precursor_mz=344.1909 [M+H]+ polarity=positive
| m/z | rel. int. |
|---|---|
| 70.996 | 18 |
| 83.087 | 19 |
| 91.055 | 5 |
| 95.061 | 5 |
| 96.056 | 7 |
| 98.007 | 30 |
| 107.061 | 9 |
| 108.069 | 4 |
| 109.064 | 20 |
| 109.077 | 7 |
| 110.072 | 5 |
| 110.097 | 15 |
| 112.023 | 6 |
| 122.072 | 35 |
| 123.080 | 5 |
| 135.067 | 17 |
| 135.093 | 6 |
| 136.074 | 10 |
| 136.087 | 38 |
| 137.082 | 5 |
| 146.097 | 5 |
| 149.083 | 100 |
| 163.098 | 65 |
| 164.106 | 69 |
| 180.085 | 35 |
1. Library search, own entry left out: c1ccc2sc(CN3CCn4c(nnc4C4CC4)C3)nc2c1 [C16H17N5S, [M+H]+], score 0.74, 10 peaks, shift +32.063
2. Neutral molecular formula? C18H25N5S
3. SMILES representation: c1sc(C2CCCCC2)nc1CN1CCn2c(nnc2C2CC2)C1
4. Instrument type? Bruker timsTOF Pro 2
5. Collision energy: 60 eV
6. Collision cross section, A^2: 180.7
